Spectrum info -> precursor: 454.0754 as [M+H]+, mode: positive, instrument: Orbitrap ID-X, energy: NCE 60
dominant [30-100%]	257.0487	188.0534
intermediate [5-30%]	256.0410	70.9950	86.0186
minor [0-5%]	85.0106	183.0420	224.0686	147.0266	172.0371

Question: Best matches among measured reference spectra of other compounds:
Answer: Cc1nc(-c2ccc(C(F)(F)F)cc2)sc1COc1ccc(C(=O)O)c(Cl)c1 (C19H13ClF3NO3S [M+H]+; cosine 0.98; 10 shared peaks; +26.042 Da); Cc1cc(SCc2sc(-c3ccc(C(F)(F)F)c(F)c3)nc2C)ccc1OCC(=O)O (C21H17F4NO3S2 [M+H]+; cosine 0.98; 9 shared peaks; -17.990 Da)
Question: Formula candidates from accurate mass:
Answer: C21H18F3NO3S2 (+0.2 ppm), C18H15Cl2F2N7O (-0.4 ppm), C22H14F2N3O4P (-1.9 ppm); 170 CHNOPSFCl formulas within 5 ppm
Question: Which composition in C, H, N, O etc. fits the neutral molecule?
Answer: C21H18F3NO3S2
Question: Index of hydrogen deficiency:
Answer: 12
Question: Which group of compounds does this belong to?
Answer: Benzene and substituted derivatives / Phenoxyacetic acid derivatives
Question: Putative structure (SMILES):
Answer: Cc1cc(SCc2sc(-c3ccc(C(F)(F)F)cc3)nc2C)ccc1OCC(=O)O
